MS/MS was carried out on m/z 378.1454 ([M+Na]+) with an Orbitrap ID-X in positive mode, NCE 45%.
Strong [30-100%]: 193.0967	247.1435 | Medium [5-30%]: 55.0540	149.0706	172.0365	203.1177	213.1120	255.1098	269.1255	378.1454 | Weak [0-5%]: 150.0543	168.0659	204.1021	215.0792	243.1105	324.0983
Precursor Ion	C16H25N3NaO4S+
Formula	C16H25N3O4S
Class	Pyridines and derivatives / Pyridinecarboxylic acids and derivatives
Smiles	Cc1cc(C)n(CC2CC2)c(=O)c1C(=O)NCCS(=O)(=O)N(C)C
